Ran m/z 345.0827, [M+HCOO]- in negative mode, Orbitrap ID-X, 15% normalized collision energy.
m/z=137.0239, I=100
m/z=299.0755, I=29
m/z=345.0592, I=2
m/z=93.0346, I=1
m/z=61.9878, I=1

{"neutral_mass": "300.0845", "candidate_formulas": "C13H16O8 (-0.1 ppm), C9H21ClN4OS2 (-0.1 ppm), C9H13ClN8O2 (-1.7 ppm), C12H14F2N4OS (-3.8 ppm), C13H20Cl2F2O (-4.8 ppm); 23 CHNOPSFCl formulas within 5 ppm", "formula": "C13H16O8", "class": "Carbohydrates and carbohydrate conjugates", "np_class": "Shikimates and Phenylpropanoids / Phenolic acids (C6-C1)", "smiles": "O=C(O)c1ccc(OC2OC(CO)C(O)C(O)C2O)cc1", "name": "4-(beta-D-glucosyloxy)benzoic acid", "reported_from": "Pinus densiflora, Picea abies, Lithospermum erythrorhizon, Cydonia oblonga, among others"}
